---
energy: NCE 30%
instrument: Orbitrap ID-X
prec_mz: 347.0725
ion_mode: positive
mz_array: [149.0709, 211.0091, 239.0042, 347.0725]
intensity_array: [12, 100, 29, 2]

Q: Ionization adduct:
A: [M+H]+
Q: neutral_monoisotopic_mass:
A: 346.0655
Q: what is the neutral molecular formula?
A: C16H15ClN4OS
Q: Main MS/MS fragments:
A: 239.0042 C10H8ClN2OS+, 211.0091 C9H8ClN2S+, 149.0709 C8H9N2O+
Q: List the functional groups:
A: amide; benzene ring; pyridine; thiazole; aryl chloride
Q: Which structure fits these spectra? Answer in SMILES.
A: CN(CC(=O)NCc1ccncc1)c1nc2c(Cl)cccc2s1
